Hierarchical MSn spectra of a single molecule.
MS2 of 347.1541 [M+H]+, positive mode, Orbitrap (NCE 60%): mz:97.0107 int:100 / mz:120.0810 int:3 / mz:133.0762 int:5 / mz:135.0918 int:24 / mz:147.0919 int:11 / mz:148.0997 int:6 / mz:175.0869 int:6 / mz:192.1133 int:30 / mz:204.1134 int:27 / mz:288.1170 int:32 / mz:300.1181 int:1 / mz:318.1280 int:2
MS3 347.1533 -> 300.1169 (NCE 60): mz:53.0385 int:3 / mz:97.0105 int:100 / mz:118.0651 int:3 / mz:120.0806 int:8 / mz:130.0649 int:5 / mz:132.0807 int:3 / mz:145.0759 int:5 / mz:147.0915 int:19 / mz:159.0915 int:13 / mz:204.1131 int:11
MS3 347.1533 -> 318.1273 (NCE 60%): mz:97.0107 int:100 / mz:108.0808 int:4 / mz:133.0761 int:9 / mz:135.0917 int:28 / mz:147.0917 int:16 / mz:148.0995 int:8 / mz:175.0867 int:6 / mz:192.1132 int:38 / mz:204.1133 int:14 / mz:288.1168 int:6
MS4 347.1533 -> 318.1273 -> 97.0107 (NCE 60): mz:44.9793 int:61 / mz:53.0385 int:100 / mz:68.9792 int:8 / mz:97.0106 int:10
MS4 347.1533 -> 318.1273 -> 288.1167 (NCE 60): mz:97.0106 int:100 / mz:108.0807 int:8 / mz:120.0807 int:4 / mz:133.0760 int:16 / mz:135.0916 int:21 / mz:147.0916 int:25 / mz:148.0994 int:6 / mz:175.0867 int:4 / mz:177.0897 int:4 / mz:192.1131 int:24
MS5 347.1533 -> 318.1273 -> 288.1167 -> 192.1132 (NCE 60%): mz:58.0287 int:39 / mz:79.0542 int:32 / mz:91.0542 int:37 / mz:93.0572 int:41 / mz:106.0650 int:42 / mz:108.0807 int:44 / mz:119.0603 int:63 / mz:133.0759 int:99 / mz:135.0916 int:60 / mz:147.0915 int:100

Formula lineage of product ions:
C17H23N4O2S+ -(CH5NO)-> C16H18N3OS+
C17H23N4O2S+ -(CH3N)-> C16H20N3O2S+ -(C11H15N3O2)-> C5H5S+
C17H23N4O2S+ -(CH3N)-> C16H20N3O2S+ -(CH2O)-> C15H18N3OS+ -(C5H4S)-> C10H14N3O+
Question: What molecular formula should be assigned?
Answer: C17H22N4O2S
Question: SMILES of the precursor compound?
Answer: O=C(CN1CCc2[nH]cnc2C12CCOCC2)NCc1cccs1
